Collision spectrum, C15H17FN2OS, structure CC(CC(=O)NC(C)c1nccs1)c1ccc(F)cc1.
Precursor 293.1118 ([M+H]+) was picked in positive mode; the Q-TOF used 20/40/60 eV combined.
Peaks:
{"moz": [77.039, 86.007, 103.055, 109.045, 112.022, 123.061, 129.049, 293.112],
 "RelativeIntensity": [6, 7, 25, 3, 100, 47, 34, 12]}
